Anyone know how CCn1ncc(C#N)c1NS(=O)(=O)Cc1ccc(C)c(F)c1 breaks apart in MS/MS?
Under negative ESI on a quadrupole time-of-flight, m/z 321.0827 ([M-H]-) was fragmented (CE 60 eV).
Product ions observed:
>30%	90.0099 [C4N3-], 92.0255 [C4H2N3-], 119.0366 [C5H3N4-]
5-30%	91.0176, 91.0302 [C5H3N2-], 107.0366 [C4H3N4-]
<5%	64.0066, 65.0141, 106.0285, 133.0514 [C6H5N4-]
